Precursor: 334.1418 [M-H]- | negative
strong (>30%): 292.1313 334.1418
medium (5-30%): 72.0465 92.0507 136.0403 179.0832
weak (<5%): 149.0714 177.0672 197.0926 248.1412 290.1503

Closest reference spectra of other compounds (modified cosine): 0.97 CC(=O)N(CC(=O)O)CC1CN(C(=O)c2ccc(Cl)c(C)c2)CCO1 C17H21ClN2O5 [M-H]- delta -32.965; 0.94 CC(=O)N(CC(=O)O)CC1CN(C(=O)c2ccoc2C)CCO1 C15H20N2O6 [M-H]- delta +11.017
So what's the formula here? C16H21N3O5
Which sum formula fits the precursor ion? C16H20N3O5-
double_bond_equivalents: 8
Tentative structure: CC(=O)N(CC(=O)O)CC1CN(C(=O)c2cncc(C)c2)CCO1
Which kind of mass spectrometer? Bruker timsTOF Pro 2
Collision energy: stepped 20/40/60 eV
CCS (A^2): 174.2
